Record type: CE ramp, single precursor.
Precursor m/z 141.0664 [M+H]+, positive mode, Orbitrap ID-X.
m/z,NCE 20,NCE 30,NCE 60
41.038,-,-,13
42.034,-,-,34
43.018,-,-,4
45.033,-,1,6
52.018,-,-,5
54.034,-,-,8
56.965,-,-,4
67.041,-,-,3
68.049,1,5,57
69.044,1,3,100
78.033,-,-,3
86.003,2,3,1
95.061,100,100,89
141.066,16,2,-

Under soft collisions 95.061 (C5H7N2+) leads; under hard collisions 69.044 (C3H5N2+) leads.
1. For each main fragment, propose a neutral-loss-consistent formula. 95.061 C5H7N2+, 69.044 C3H5N2+, 41.038 C3H5+
2. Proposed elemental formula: C6H8N2O2
3. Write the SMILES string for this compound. CC(C(=O)O)n1cccn1
4. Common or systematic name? 2-(1H-pyrazol-1-yl)propanoic acid
